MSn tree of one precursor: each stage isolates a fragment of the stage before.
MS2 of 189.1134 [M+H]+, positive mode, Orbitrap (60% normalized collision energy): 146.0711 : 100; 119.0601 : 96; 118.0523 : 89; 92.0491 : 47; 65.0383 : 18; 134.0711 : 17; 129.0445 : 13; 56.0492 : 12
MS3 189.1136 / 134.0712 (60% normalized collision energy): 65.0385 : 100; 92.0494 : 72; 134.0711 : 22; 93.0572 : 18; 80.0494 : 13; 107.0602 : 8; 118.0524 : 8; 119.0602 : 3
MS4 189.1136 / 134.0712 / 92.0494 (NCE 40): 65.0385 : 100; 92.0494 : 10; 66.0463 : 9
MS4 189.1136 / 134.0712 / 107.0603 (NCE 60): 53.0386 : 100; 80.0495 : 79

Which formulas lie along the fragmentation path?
C10H13N4+, minus C3H5N gives C7H8N3+, minus CH2N2 gives C6H6N+
C10H13N4+, minus C3H5N gives C7H8N3+, minus CHN gives C6H7N2+
{"formula": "C10H12N4", "smiles": "NC1CN(c2nc3ccccc3[nH]2)C1"}
